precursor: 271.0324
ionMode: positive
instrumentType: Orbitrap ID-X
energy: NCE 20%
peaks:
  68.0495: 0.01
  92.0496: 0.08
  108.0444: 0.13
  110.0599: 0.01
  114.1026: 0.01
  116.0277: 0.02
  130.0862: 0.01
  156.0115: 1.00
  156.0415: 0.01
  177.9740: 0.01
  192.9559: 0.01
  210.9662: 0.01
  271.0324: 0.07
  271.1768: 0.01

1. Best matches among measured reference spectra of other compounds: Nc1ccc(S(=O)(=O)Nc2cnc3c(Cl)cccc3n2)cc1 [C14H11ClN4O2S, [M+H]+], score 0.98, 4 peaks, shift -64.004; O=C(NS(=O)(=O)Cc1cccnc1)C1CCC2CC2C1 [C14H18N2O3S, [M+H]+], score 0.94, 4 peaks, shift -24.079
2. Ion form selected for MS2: [M+H]+
3. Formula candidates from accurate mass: C16H8ClFO (+1.3 ppm), C6H11FN4O3S2 (-2.0 ppm), C9H10N4O2S2 (+2.2 ppm), C7H15N2O3PS2 (-3.9 ppm); 22 CHNOPSFCl formulas within 5 ppm
4. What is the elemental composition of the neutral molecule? C9H10N4O2S2
5. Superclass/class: Benzenoids > Benzene and substituted derivatives > Benzenesulfonamides
6. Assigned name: sulfamethizole
7. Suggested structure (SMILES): Cc1nnc(NS(=O)(=O)c2ccc(N)cc2)s1
